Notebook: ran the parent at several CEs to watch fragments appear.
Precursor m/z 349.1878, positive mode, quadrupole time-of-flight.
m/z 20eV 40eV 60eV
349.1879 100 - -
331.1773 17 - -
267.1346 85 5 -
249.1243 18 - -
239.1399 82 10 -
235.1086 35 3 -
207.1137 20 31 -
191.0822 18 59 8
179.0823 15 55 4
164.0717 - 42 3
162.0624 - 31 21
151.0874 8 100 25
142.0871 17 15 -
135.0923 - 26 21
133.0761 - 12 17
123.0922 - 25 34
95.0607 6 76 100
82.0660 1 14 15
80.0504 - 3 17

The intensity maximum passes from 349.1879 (C17H25N4O4+) at low energy to 95.0607 (C5H7N2+) at high energy.
- Which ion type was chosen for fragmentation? [M+H]+
- Provide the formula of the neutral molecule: C17H24N4O4
- Suggested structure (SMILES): COCC1CN(C(=O)c2cc(Cn3cc(C)cn3)on2)CC(C)(C)O1
